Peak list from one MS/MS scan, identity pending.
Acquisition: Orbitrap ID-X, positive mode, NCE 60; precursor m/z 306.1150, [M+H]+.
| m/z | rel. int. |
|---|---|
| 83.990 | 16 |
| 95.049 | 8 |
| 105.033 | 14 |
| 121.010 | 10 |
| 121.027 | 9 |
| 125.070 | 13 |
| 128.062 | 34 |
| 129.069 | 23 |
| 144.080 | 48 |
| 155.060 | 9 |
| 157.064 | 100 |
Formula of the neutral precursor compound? C16H19NO3S. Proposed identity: N-[(5-phenylfuran-2-yl)methyl]methionine. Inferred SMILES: CSCCC(NCc1ccc(-c2ccccc2)o1)C(=O)O.
